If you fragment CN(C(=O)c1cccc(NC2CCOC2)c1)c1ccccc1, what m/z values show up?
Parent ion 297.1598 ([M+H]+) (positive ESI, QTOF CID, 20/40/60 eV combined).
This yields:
strong (>30%): 134.0607 190.0872 297.1605
medium (5-30%): 106.0658 120.0452 227.1186 269.1292
Ion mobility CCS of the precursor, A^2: 168.3
